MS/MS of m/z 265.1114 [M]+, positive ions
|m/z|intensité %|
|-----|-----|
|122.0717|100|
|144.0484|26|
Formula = C12H17N4OS+
Np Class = Alkaloids / Nicotinic acid alkaloids
Smiles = Cc1ncc(C[n+]2csc(CCO)c2C)c(N)n1
Name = thiamine
Instrument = Orbitrap ID-X
Collision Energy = NCE 20%
